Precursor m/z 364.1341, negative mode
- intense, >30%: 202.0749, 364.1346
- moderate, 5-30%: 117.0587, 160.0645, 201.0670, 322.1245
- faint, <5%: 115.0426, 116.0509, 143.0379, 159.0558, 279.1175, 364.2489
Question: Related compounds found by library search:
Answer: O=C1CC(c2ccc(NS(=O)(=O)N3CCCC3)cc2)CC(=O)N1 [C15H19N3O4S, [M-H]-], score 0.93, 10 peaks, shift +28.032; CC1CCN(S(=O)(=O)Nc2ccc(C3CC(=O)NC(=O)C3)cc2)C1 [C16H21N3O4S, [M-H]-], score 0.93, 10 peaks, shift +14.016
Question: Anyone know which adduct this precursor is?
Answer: [M-H]-
Question: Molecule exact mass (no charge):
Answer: 365.1409
Question: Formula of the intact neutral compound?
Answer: C17H23N3O4S
Question: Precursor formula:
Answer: C17H22N3O4S-
Question: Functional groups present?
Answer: imide, aniline nitrogen, sulfonamide, benzene ring, piperidine
Question: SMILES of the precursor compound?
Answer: CC1CCCN(S(=O)(=O)Nc2ccc(C3CC(=O)NC(=O)C3)cc2)C1
Question: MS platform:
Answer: Bruker timsTOF Pro 2
Question: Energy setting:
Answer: stepped 20/40/60 eV
Question: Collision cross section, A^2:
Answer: 191.3
